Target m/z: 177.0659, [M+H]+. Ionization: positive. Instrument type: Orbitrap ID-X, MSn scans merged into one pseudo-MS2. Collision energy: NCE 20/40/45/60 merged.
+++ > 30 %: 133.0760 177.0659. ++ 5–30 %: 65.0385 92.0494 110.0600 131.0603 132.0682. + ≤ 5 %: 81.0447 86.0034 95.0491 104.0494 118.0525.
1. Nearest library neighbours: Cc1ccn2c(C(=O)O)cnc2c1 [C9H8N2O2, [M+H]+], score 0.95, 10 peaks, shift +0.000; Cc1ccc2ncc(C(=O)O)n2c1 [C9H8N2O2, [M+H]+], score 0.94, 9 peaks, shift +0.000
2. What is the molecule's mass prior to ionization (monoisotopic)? 176.0586
3. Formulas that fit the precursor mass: C9H8N2O2 (+0.3 ppm)
4. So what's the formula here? C9H8N2O2
5. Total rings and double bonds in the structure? 7
6. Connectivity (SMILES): Cc1cccc2ncc(C(=O)O)n12
